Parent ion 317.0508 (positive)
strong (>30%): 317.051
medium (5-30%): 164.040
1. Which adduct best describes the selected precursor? [M+H]+
2. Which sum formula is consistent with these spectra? C16H13ClN2OS
3. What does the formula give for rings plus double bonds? 11
4. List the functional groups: ketone, thioether, benzene ring, imidazole, aryl chloride
5. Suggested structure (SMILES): Cn1c(SCC(=O)c2ccc(Cl)cc2)nc2ccccc21
6. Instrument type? Orbitrap ID-X
7. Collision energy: NCE 20%
